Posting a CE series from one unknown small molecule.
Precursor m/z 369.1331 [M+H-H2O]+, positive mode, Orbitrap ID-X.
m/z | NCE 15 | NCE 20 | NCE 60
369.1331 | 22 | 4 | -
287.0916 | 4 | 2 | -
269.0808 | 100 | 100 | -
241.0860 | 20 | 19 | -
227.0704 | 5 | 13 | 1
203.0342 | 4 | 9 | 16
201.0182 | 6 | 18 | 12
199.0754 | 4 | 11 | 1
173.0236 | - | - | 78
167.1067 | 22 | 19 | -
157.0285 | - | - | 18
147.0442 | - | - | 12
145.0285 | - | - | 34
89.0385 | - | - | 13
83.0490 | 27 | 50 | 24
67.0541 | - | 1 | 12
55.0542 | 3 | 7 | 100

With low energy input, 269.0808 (C16H13O4+) is the prominent product ion; with high energy input, 55.0542 (C4H7+) is.
Formula: C21H22O7
Smiles: CC=C(C)C(=O)OC(C)(C)C(O)COc1c2occc2cc2ccc(=O)oc12
